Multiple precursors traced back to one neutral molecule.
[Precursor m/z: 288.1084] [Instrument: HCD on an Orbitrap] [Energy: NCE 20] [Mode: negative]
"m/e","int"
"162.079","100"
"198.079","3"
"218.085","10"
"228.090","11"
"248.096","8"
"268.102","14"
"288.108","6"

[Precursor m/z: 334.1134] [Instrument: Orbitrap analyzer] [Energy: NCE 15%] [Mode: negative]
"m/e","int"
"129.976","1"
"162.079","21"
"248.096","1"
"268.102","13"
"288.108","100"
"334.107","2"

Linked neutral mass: 289.1157 from 288.1084 as [M-H]-; 289.1152 from 334.1134 as [M+HCOO]-
1. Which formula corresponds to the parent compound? C11H14F3N5O
2. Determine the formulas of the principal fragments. from the [M+HCOO]- precursor, 288.108 C11H13F3N5O-; 268.102 C11H12F2N5O-; 162.079 C7H8N5-
3. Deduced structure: Cc1nc(NC(CO)CC(F)(F)F)c2cnn(C)c2n1
